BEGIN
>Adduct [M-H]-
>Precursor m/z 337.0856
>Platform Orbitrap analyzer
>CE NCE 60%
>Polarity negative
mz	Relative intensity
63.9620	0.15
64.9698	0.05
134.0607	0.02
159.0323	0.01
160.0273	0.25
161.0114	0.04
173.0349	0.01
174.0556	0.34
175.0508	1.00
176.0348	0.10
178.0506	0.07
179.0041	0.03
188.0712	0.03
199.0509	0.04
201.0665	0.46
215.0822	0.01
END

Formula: C15H18N2O5S
Name: 2-methyl-1,3-dioxo-N-[(1r,4r)-4-hydroxycyclohexyl]-2,3-dihydro-1H-isoindole-5-sulfonamide
Smiles: CN1C(=O)c2ccc(S(=O)(=O)NC3CCC(O)CC3)cc2C1=O
